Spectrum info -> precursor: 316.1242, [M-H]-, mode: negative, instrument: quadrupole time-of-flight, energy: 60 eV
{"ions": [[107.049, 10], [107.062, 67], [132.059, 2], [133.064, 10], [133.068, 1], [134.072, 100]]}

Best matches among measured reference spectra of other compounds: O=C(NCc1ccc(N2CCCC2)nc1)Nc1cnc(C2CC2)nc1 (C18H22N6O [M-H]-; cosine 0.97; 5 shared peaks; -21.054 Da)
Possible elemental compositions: C7H21ClFN9S (+0.5 ppm), C15H19N5OS (+1.4 ppm), C12H26ClFNO3P (-2.6 ppm), C9H24ClN5O3S (+8.3 ppm); 40 CHNOPSFCl formulas within 10 ppm
Proposed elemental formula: C15H19N5OS
Which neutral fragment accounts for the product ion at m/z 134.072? C8H10N2OS
Groups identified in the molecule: urea; thiazole; pyrimidine
What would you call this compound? 1-(2-cyclopropylpyrimidin-5-yl)-3-[2-(5-methyl-1,3-thiazol-2-yl)propyl]urea
Molecular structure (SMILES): Cc1cnc(C(C)CNC(=O)Nc2cnc(C3CC3)nc2)s1
